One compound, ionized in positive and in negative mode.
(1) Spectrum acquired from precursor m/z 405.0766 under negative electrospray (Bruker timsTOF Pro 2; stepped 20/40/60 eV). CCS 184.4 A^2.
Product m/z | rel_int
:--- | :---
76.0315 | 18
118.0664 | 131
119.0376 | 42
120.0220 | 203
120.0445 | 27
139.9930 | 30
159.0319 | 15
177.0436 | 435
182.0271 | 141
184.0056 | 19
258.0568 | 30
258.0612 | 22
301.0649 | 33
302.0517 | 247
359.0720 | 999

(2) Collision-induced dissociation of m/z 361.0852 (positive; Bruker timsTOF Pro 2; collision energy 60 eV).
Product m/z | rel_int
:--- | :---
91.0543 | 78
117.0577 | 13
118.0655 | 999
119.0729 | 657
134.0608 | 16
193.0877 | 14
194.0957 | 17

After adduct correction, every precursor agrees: 360.0784 from 405.0766 as [M+HCOO]-, 360.0779 from 361.0852 as [M+H]+.
formula: C17H16N2O5S
fragments: from the [M+HCOO]- precursor, 359.0720 C17H15N2O5S-; 302.0517 C15H12NO4S-; 182.0271 C8H8NO2S-; 120.0220 C7H4O2-; 118.0664 C8H8N-
smiles: NC(=O)COC(=O)c1cccc(S(=O)(=O)N2CCc3ccccc32)c1
